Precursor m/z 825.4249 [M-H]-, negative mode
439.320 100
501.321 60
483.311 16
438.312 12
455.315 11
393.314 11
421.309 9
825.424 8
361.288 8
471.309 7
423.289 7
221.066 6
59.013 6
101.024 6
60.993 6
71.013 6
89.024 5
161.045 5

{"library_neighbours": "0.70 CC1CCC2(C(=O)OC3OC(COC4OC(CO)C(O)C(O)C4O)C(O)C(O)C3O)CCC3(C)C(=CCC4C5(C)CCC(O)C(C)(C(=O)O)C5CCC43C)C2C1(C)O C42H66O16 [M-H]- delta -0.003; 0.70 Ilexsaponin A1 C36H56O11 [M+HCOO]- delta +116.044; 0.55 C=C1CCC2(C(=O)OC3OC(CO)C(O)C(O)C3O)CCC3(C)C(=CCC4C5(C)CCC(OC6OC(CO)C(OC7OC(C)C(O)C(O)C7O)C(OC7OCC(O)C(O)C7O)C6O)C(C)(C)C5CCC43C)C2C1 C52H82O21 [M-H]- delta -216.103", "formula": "C42H66O16", "fragments": "501.321 C30H45O6-; 483.311 C30H43O5-; 439.320 C29H43O3-", "smiles": "C1CC2C(C)(CCC(O)C2(C)C(=O)O)C2CC=C3C4C(O)C(C)(C)CCC4(C(=O)OC4OC(COC5OC(CO)C(O)C(O)C5O)C(O)C(O)C4O)CCC3(C)C12C", "instrument": "Orbitrap ID-X", "collision_energy": "NCE 20/45/60 merged"}
